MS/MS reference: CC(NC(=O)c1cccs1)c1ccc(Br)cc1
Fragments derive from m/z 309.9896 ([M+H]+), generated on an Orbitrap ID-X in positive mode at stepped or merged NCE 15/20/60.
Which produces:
Major: m/z 104.0618, 128.0161, 182.9803
Moderate: m/z 85.0103, 103.0540, 110.9896, 309.9904
Minor: m/z 44.0130, 78.0462
